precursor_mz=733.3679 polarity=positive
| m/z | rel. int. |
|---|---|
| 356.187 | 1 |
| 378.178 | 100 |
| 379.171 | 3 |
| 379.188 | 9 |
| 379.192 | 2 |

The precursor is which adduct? [2M+Na]+. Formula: C20H25N3O3. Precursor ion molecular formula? C40H50N6NaO6+. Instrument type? Bruker timsTOF Pro 2. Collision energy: 40 eV. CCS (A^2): 264.1.
